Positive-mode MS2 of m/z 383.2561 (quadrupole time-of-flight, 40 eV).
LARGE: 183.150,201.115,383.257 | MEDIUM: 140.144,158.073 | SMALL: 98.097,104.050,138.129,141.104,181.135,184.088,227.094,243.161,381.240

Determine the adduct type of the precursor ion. [M+H]+
What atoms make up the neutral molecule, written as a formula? C21H30N6O
Elucidated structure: CCCN1CCC(CNC(=O)N2CCn3c(nnc3-c3ccccc3)C2)CC1
